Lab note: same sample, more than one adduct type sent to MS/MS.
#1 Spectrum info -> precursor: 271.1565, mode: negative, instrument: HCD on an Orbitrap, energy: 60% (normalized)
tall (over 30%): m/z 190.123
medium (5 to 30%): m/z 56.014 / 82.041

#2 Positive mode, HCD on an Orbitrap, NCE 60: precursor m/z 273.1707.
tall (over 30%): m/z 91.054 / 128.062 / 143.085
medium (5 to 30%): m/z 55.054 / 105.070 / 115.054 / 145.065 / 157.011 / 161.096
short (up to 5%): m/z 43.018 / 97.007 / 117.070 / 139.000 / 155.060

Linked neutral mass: 272.1638 from 271.1565 as [M-H]-; 272.1634 from 273.1707 as [M+H]+
Proposed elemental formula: C15H20N4O. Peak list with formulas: from the [M+H]+ precursor, 161.096 C11H13O+, 145.065 C10H9O+, 143.085 C11H11+, 128.062 C10H8+, 55.054 C4H7+. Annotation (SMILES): CN(Cc1ncn[nH]1)C(=O)c1ccccc1C(C)(C)C.
